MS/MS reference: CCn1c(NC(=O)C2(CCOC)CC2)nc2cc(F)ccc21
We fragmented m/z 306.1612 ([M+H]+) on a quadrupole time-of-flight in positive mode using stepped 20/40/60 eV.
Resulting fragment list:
strong (>30%): 274.1358 306.1621
medium (5-30%): 85.0662 95.0502 127.0761 178.0420 206.0735
Collision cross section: 169.5
